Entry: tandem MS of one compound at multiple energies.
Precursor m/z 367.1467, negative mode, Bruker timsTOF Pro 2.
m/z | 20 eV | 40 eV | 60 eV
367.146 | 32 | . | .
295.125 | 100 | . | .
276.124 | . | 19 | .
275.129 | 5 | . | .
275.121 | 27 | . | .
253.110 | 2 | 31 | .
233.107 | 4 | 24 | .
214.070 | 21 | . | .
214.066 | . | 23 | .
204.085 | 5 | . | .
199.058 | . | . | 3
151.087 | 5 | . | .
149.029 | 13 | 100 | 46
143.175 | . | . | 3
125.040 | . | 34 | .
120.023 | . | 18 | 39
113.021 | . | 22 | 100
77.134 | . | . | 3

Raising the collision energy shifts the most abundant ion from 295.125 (C18H16FN2O-) to 113.021 (C6H3F2-).
{"adduct": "[M-H]-", "fragments": "295.125 C18H16FN2O-; 214.070 C10H10F2NO2-; 149.029 C8H4FNO-; 113.021 C6H3F2-", "formula": "C18H22F2N2O4", "smiles": "CC(=O)N1CCC(C(=O)N(CCC(=O)O)Cc2cccc(F)c2F)CC1"}
